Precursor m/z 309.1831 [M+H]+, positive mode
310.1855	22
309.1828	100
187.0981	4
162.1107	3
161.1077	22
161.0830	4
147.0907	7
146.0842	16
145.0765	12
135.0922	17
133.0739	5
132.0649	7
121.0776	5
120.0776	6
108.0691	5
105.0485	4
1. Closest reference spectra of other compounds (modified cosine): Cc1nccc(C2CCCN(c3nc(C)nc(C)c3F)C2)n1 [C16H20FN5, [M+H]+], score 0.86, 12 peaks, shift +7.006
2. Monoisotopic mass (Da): 308.1749
3. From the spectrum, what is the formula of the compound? C17H20N6
4. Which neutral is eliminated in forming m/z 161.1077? C7H8N4
5. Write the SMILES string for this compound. CCc1nc(C#N)cc(N2CCCC(c3ccnc(C)n3)C2)n1
6. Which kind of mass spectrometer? Bruker timsTOF Pro 2
7. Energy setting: 20/40/60 eV combined
8. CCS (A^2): 173.9
